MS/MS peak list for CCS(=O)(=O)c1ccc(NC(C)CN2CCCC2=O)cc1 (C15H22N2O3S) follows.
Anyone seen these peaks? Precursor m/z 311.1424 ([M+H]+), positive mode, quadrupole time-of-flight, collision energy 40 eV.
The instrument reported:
over 30%: 126.0920. 5 to 30%: 98.0970; 69.0337. up to 5%: 98.0604.
Collision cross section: 178.7
